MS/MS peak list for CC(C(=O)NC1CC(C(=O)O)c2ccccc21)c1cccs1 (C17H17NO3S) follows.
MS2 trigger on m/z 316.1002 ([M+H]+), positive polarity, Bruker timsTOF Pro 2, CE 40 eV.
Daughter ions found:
133.0651 100
115.0545 90
111.0267 54
117.0702 26
132.0812 12
105.0703 9
156.0485 7
113.0422 6
79.0553 5
161.0610 5
77.0393 4
139.0213 3
143.0504 3
91.0546 3
CCS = 169.6
